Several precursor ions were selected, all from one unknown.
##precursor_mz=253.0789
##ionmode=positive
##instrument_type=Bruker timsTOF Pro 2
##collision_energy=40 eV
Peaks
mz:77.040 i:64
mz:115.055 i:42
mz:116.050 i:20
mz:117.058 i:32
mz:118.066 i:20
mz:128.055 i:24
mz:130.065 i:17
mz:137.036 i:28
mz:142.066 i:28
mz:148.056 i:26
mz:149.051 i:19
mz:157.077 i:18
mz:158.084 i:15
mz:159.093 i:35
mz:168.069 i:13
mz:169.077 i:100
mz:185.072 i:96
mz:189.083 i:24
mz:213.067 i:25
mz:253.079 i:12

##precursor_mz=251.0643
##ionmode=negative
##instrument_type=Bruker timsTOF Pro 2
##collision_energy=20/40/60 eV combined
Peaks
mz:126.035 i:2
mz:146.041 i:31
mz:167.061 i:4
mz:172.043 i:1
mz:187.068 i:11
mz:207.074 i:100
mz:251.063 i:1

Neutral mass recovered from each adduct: 252.0716 from 253.0789 as [M+H]+, 252.0716 from 251.0643 as [M-H]-.
{"formula": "C12H10F2N2O2", "fragments": "from the [M-H]- precursor, 207.074 C11H9F2N2-, 187.068 C11H8FN2-, 167.061 C11H7N2-", "smiles": "Cc1nn(-c2ccccc2)c(C(F)F)c1C(=O)O"}
